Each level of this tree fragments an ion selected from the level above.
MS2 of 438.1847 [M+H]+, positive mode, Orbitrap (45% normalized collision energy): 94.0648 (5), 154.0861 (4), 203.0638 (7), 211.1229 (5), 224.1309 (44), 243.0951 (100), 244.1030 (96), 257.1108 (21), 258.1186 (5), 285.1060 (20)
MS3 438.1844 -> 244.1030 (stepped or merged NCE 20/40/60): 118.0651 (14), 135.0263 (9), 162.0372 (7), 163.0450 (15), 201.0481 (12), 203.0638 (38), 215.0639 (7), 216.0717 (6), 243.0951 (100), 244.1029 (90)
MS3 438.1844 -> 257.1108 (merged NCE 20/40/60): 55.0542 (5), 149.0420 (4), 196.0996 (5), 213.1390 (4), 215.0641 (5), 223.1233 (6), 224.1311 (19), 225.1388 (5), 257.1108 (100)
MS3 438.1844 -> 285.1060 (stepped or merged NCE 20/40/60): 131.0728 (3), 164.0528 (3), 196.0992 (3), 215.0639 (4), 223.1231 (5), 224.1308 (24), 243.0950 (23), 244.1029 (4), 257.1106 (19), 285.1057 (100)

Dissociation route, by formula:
C24H28N3O3S+ -(C10H12NO3)-> C14H16N2S+
C24H28N3O3S+ -(C9H11NO3)-> C15H17N2S+
C24H28N3O3S+ -(C8H11NO2)-> C16H17N2OS+
1. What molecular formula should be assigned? C24H27N3O3S
2. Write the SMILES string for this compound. c1(OC)ccc(OC)c(NC(=O)CSC2=NC3(CCCC3)N=C2c2ccc(C)cc2)c1
